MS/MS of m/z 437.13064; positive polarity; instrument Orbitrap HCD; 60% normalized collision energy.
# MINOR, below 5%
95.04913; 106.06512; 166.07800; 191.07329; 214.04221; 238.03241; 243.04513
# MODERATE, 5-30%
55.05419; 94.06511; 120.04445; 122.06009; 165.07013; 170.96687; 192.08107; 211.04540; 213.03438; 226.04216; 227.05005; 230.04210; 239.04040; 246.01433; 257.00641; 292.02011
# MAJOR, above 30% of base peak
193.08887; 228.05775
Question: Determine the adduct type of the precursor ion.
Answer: [M+H]+
Question: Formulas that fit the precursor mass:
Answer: C21H25ClN2O4S (+2.3 ppm), C13H21ClN8O7 (+2.7 ppm), C21H26Cl2N4S (-5.0 ppm); 138 CHNOPSFCl formulas within 5 ppm
Question: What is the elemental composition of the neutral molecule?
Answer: C21H25ClN2O4S
Question: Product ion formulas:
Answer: 292.02011 C14H11ClNO2S+, 246.01433 C13H9ClNS+, 228.05775 C14H11ClN+, 226.04216 C14H9ClN+, 192.08107 C14H10N+, 170.96687 C7H4ClOS+, 165.07013 C13H9+, 55.05419 C4H7+
Question: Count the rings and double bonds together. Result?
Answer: 10
Question: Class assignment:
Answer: Fatty Acyls / Fatty acids and conjugates
Question: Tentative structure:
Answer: CN1c2ccccc2C(NCCCCCCC(=O)O)c2ccc(Cl)cc2S1(=O)=O
Question: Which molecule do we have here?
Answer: Tianeptine
